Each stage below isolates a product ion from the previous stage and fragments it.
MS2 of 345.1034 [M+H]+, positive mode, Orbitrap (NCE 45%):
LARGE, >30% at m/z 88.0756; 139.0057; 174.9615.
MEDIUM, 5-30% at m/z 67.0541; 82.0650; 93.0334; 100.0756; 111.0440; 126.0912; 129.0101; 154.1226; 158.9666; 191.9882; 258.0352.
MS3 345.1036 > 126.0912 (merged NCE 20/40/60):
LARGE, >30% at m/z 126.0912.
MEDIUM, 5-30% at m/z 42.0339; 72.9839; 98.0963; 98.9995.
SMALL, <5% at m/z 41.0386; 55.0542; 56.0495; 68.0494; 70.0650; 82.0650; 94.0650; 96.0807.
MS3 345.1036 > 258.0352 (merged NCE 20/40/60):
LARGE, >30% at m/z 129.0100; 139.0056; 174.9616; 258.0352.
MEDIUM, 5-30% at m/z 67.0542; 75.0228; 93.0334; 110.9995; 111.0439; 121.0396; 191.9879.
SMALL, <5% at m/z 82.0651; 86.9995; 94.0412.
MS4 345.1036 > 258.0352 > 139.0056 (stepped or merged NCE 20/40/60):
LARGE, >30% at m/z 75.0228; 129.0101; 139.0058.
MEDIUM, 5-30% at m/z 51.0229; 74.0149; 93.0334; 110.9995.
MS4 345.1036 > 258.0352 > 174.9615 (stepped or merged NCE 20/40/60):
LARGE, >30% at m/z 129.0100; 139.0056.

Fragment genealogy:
C15H22ClN2O3S+ -(C8H10ClNO2S)-> C7H12NO+
C15H22ClN2O3S+ -(C4H9NO)-> C11H13ClNO2S+ -(C5H9N)-> C6H4ClO2S+
Q: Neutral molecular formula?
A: C15H21ClN2O3S
Q: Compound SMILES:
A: C1CCC1(CNS(=O)(=O)c1ccccc1Cl)N1CCOCC1
